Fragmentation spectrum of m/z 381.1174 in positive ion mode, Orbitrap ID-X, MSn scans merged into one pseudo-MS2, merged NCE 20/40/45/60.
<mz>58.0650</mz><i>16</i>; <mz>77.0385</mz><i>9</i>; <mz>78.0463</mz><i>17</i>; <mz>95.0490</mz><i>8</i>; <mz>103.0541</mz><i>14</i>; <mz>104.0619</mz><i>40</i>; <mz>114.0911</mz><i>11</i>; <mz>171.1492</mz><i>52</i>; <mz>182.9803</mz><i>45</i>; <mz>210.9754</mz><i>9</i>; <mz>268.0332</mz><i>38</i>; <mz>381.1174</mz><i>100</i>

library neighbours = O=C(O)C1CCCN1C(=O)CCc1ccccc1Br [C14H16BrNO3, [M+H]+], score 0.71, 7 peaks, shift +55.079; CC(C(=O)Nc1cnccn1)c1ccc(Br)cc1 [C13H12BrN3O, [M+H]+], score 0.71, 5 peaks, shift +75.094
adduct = [M+H]+
formula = C18H25BrN2O2
precursor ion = C18H26BrN2O2+
diagnostic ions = 77.0385 = phenyl
smiles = O=C(CCc1ccccc1Br)N1CCCN(C2CCOC2)CC1
name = 3-(2-bromophenyl)-1-[4-(oxolan-3-yl)-1,4-diazepan-1-yl]propan-1-one
